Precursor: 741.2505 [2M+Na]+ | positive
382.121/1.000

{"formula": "C18H21N3O3S", "rdbe": "10", "instrument": "Bruker timsTOF Pro 2", "collision_energy": "stepped 20/40/60 eV", "ccs": "268.5"}
